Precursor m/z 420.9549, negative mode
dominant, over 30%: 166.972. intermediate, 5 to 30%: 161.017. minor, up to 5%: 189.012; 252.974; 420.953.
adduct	[M-H]-
formula	C17H11ClN2O3S3
rdbe	13
groups	amide, sulfone, benzene ring, thiophene, thiazole, aryl chloride
smiles	CS(=O)(=O)c1ccc2nc(NC(=O)c3sc4ccccc4c3Cl)sc2c1
instrument	Orbitrap ID-X
collision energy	45% (normalized)
